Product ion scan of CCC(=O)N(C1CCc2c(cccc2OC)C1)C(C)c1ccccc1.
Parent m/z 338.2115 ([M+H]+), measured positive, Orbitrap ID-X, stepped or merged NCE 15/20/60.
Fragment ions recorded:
74.060, 10
79.054, 5
91.054, 7
103.054, 4
105.070, 87
107.049, 3
119.049, 5
121.065, 2
146.072, 6
161.096, 51
178.123, 16
229.145, 4
234.149, 100
338.211, 16
